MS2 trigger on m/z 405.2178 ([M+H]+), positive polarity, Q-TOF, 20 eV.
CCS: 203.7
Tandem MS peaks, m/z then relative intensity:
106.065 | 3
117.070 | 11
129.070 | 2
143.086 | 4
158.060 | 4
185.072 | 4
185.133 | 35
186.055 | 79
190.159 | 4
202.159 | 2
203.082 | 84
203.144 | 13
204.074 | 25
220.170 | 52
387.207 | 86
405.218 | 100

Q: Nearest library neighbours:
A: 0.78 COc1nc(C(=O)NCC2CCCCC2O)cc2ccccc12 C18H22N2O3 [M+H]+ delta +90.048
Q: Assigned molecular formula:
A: C25H28N2O3
Q: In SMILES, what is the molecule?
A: O=C(Cc1cc2ccccc2[nH]c1=O)NC(c1ccccc1)C1(CO)CCCCC1
